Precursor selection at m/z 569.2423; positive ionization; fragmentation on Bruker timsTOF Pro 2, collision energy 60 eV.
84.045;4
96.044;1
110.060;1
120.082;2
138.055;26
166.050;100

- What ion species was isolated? [2M+H]+
- Assigned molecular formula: C13H17FN2O4
- How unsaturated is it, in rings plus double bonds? 6
- Write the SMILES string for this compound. Cc1cc(O)cc(=O)n1CC(=O)N1CC(F)CC1CO
